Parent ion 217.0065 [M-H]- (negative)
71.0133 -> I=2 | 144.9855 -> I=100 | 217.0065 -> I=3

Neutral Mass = 218.0146
Candidate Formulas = C5H6F4N2OS (+0.4 ppm), C12H7ClO2 (+1.5 ppm), C5H7ClN6S (-1.7 ppm), C7H10ClF3S (-2.8 ppm), C9H8ClFO3 (-3.8 ppm); 10 CHNOPSFCl formulas within 5 ppm
Formula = C9H8ClFO3
Rdbe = 5
Smiles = CC(Oc1ccc(F)cc1Cl)C(=O)O
Name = 2-(2-chloro-4-fluorophenoxy)propanoic acid
Instrument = Orbitrap ID-X
Collision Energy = 15% (normalized)
